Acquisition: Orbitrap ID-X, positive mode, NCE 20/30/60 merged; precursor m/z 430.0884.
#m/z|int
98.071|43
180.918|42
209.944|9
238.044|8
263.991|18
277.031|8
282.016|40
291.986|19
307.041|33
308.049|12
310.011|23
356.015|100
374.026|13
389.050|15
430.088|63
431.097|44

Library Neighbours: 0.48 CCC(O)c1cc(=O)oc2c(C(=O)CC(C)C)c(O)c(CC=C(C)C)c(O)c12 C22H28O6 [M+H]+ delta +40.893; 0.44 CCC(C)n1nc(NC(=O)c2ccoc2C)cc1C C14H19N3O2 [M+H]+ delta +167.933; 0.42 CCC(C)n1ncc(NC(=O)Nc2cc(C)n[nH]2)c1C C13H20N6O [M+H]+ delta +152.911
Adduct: [M]+
Formula: C17H23ClN4O3S2
Smiles: Cc1cc(NC(=O)C2CCN(S(=O)(=O)c3ccc(Cl)s3)CC2)n(C(C)C)n1
